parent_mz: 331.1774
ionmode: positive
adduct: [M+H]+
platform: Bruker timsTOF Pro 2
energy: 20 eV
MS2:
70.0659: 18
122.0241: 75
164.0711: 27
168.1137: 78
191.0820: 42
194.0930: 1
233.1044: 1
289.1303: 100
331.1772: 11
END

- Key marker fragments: 70.0659 = pyrrolinium (proline/pyrrolidine immonium)
- Empirical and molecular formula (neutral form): C17H22N4O3
- How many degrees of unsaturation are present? 9
- Can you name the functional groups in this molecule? amide; pyridine; pyrrolidine
- SMILES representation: CCc1nc(C2CCCN2C(=O)c2ccc(OC(C)C)nc2)no1
